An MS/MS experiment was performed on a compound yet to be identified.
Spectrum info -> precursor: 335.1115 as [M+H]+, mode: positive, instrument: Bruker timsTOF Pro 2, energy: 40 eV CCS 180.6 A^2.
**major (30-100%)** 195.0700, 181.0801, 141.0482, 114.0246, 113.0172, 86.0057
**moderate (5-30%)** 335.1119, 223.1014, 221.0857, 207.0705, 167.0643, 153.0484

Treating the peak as [M+H]+ leaves a neutral of 335.1115 - 1.0073 = 334.1042 Da.
Filtering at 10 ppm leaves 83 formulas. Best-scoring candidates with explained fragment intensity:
C11H19FN6OS2 -1.1 ppm, 100%
C15H24Cl2N2S +1.5 ppm, 100%
C14H18N6S2 +2.4 ppm, 100%
C13H20ClFN4OS +3.5 ppm, 100%
C12H20FN4O2PS +4.1 ppm, 100%
Tied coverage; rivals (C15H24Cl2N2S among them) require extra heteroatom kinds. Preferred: C14H18N6S2, +2.4 ppm, RDBE 9.
Working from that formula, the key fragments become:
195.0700 C8H11N4S+, loss of C6H8N2S
181.0801 C9H13N2S+, loss of C5H6N4S
153.0484 C7H9N2S+, loss of C7H10N4S
141.0482 C6H9N2S+, loss of C8H10N4S
114.0246 C4H6N2S+, loss of C10H13N4S
113.0172 C4H5N2S+, loss of C10H14N4S
86.0057 C3H4NS+, loss of C11H15N5S
Structural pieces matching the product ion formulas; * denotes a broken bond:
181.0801 *CCN(c1nc(C)cs1)C(C)C*
114.0246 *N(*)c1nc(C)cs1
113.0172 *N(*)c1nc(C)cs1
86.0057 *c1csc(*)n1
Candidate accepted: Cc1csc(N2CCN(c3nn4cc(C)nc4s3)CC2C)n1, C14H18N6S2.
